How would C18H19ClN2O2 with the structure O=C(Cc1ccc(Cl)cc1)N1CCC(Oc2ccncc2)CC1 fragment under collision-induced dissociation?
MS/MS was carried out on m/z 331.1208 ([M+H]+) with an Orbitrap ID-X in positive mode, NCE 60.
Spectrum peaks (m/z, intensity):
Major, above 30% of base peak at m/z 84.080 [C5H10N+]; 96.044 [C5H6NO+].
Moderate, 5-30% at m/z 55.054 [C4H7+]; 56.049 [C3H6N+]; 125.015 [C7H6Cl+].
Minor, below 5% at m/z 42.034 [C2H4N+]; 67.054 [C5H7+].
